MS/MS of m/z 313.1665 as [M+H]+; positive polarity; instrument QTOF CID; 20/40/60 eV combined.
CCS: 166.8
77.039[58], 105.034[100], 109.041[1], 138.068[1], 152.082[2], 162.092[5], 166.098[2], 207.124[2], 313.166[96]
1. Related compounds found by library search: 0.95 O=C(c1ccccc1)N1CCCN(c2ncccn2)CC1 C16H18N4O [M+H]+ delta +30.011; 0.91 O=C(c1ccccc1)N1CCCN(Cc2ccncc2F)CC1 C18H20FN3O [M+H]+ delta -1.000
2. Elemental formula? C17H20N4O2
3. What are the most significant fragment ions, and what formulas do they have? 162.092 C10H12NO+, 105.034 C7H5O+, 77.039 C6H5+
4. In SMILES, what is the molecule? COc1ccnc(N2CCCN(C(=O)c3ccccc3)CC2)n1
